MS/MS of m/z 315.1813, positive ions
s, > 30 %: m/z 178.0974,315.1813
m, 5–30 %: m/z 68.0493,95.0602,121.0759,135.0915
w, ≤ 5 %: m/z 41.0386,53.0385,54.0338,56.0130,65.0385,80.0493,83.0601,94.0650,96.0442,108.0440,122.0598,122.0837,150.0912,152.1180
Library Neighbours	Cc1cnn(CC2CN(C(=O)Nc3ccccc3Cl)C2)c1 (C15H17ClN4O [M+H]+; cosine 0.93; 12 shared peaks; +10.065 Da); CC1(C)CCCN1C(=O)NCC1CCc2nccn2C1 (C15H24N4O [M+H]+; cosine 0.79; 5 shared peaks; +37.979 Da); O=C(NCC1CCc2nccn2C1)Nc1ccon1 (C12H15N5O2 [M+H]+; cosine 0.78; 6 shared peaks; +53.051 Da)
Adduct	[M+H]+
Neutral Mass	314.1743
Candidate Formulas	C17H22N4O2 (-0.8 ppm), C8H24FN8O2P (-1.2 ppm), C16H26O6 (+3.5 ppm), C14H23FN4O3 (-4.4 ppm); 16 CHNOPSFCl formulas within 5 ppm
Formula	C17H22N4O2
Fragments	178.0974 C9H12N3O+, 121.0759 C7H9N2+, 95.0602 C5H7N2+
Smiles	CCOc1ccc(NC(=O)N2CC(Cn3cc(C)cn3)C2)cc1
Name	N-(4-ethoxyphenyl)-3-[(4-methyl-1H-pyrazol-1-yl)methyl]azetidine-1-carboxamide
Instrument	Orbitrap ID-X, MSn scans merged into one pseudo-MS2
Collision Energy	merged NCE 20/40/45/60
